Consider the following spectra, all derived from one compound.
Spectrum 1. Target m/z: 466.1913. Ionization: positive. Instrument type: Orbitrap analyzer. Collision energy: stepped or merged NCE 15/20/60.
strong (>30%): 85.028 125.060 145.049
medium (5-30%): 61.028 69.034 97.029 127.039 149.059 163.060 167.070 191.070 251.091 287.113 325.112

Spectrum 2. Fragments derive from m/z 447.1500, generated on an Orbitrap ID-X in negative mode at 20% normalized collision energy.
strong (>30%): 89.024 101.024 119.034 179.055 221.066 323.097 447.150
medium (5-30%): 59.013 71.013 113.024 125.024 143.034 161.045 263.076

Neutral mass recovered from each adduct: 448.1575 from 466.1913 as [M+NH4]+; 448.1573 from 447.1500 as [M-H]-.
From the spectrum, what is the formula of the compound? C19H28O12. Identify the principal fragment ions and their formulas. from the [M-H]- precursor, 323.097 C12H19O10-; 221.066 C8H13O7-; 179.055 C6H11O6-; 119.034 C4H7O4-; 89.024 C3H5O3-. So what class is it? Organooxygen compounds. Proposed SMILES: Cc1cc(O)cc(OC2OC(COC3OC(CO)C(O)C(O)C3O)C(O)C(O)C2O)c1. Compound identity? Orcinol gentiobioside. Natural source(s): Curculigo orchioides, Curculigo breviscapa.
